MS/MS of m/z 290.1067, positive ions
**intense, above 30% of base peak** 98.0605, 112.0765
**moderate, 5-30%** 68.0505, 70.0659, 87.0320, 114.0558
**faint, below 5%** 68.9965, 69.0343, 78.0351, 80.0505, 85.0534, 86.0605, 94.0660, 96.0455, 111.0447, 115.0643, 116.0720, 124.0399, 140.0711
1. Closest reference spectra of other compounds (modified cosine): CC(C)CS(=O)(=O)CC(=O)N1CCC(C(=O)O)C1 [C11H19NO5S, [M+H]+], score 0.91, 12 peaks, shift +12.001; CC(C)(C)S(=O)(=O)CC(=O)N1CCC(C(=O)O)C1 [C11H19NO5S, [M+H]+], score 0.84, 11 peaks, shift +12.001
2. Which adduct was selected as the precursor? [M+H]+
3. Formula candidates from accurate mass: C9H20FNO6S (-0.4 ppm), C13H15N5OS (-1.1 ppm), C12H19NO5S (+3.6 ppm), C18H12FN3 (-7.3 ppm), C12H20ClN3OS (-7.4 ppm); 33 CHNOPSFCl formulas within 10 ppm
4. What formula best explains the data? C12H19NO5S
5. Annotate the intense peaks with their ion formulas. 140.0711 C7H10NO2+, 114.0558 C5H8NO2+, 112.0765 C6H10NO+, 111.0447 C6H7O2+, 98.0605 C5H8NO+, 87.0320 C3H5NO2+, 70.0659 C4H8N+, 68.0505 C4H6N+
6. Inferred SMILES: O=C(O)C1CCN(C(=O)CS(=O)(=O)C2CCCC2)C1
7. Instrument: Bruker timsTOF Pro 2
8. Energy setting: 60 eV
9. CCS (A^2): 162.9
